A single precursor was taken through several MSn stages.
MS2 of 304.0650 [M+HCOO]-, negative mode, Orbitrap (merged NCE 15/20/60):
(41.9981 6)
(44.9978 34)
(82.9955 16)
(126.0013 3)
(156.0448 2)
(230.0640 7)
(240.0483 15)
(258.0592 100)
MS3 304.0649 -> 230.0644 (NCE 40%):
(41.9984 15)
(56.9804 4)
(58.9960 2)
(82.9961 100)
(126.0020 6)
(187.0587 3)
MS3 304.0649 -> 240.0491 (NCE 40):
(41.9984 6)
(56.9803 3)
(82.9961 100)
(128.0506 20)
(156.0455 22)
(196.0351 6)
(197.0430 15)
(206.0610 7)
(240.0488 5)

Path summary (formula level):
C15H14NO4S- -(C2H2O3)-> C13H12NOS-
C15H14NO4S- -(CH4O3)-> C14H10NOS-
Proposed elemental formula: C14H13NO2S. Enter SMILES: O=C(NC1c2ccccc2CC1O)c1ccsc1.
